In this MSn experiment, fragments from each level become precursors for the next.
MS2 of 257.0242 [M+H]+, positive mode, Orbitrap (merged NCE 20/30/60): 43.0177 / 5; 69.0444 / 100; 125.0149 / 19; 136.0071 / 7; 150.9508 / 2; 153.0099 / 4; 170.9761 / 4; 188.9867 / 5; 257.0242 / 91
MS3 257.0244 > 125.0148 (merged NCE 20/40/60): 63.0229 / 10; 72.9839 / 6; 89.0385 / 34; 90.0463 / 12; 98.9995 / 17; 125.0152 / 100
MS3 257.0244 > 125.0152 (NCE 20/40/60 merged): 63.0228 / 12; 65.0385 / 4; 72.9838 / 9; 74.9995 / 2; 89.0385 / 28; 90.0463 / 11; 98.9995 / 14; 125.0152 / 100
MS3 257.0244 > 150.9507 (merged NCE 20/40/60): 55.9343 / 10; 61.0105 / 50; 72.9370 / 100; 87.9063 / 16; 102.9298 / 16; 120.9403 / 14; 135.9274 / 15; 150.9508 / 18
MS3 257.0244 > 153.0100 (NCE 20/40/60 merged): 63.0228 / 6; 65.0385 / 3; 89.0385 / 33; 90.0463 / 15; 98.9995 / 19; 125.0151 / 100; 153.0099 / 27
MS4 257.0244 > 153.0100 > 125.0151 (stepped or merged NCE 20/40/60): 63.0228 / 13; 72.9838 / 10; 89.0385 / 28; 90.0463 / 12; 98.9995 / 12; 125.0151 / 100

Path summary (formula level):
C11H11Cl2N2O+ -(C4H5ClN2O)-> C7H6Cl+
C11H11Cl2N2O+ -(C4H5ClN2O)-> C7H6Cl+
C11H11Cl2N2O+ -(C3H5ClN2)-> C8H6ClO+ -(CO)-> C7H6Cl+
formula	C11H10Cl2N2O
smiles	OC(Cn1ccnc1)c1ccc(Cl)cc1Cl
